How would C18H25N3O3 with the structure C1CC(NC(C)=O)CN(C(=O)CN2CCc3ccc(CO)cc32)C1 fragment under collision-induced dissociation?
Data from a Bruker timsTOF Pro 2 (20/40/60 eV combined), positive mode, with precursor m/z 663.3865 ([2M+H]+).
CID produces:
84.082 <3> / 144.080 <39> / 146.096 <2> / 155.117 <6> / 162.091 <13>
186.093 <3> / 201.102 <2> / 272.176 <18> / 314.187 <100> / 332.197 <84>
CCS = 242.4
